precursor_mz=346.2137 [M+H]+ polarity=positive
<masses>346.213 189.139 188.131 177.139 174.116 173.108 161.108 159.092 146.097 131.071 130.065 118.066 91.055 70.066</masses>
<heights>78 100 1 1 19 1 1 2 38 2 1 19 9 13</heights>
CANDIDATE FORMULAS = C17H32NO4P (-1.4 ppm), C19H27N3O3 (+3.4 ppm), C14H25F2N7O (-7.1 ppm), C16H29ClFN5 (-9.1 ppm); 26 CHNOPSFCl formulas within 10 ppm
FORMULA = C19H27N3O3
PRECURSOR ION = C19H28N3O3+
SMILES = Cc1cccc(N2CCN(CCC(=O)N3CCCC3C(=O)O)CC2)c1
NAME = 1-{3-[4-(3-methylphenyl)piperazin-1-yl]propanoyl}pyrrolidine-2-carboxylic acid
INSTRUMENT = Bruker timsTOF Pro 2
COLLISION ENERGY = 20/40/60 eV combined
CCS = 189.8
